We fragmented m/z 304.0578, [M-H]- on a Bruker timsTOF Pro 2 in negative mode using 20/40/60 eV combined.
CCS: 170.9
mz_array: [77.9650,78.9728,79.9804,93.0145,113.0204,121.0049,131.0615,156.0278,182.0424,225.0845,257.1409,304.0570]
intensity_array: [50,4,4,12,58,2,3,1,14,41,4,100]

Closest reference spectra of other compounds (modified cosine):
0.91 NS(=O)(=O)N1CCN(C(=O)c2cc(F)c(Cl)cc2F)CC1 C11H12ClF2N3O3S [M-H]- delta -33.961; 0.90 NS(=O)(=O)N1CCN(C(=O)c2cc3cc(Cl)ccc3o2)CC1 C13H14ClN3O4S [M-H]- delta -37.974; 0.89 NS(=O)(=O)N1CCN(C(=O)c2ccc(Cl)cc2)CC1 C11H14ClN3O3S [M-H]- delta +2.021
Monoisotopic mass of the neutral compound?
305.0646
Possible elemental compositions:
C13H11N3O6 (+1.0 ppm), C11H13F2N3O3S (+1.7 ppm), C10H15ClF3NO4 (+3.0 ppm), C22H8FN (+3.3 ppm), C10H18ClF2NO3S (-4.3 ppm); 58 CHNOPSFCl formulas within 10 ppm
Deduce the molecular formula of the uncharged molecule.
C11H13F2N3O3S
Major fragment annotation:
225.0845 C11H11F2N2O-; 182.0424 C9H6F2NO-; 113.0204 C6H3F2-; 93.0145 C6H2F-; 79.9804 H2NO2S-; 78.9728 HNO2S-; 77.9650 NO2S-
What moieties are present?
amide, sulfonamide, benzene ring, piperazine, aryl fluoride
Structure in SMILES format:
NS(=O)(=O)N1CCN(C(=O)c2ccc(F)c(F)c2)CC1
